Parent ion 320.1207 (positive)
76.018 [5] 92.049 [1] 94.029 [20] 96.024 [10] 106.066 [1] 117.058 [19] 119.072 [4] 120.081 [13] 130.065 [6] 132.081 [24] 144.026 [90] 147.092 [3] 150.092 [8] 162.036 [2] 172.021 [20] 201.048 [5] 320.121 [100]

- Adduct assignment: [M+H]+
- Neutral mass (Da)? 319.1132
- Determine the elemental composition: C16H15F2N3O2
- Fragment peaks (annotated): 144.026 C6H4F2NO+; 132.081 C9H10N+; 94.029 C5H4NO+
- What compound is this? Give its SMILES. O=C(c1ccc(OC(F)F)cn1)N1CCC(c2ccccn2)C1
- Which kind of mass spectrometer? Bruker timsTOF Pro 2
- CE: stepped 20/40/60 eV
- Collision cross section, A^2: 168.3
